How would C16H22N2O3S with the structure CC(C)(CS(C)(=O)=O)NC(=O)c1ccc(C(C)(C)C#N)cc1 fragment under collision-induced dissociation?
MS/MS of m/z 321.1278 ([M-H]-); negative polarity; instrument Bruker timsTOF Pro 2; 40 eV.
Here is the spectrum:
- STRONG (30-100%): 78.986 [CH3O2S-]; 93.002 [C2H5O2S-]
- MEDIUM (5-30%): 63.963 [O2S-]; 77.978 [CH2O2S-]
- WEAK (0-5%): 144.082 [C10H10N-]; 186.092; 227.118 [C14H15N2O-]
Ion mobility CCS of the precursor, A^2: 183.2
